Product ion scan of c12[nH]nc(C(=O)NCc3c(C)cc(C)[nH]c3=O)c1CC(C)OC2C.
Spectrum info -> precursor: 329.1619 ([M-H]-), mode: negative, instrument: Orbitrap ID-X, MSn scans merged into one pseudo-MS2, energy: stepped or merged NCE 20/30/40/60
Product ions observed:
**MAJOR (>30%)** 41.9984; 122.0611; 194.0935; 206.0933
**MODERATE (5-30%)** 107.0615; 150.0672; 162.0672; 329.1637
**MINOR (<5%)** 52.0191; 54.0348; 80.0505; 151.0877
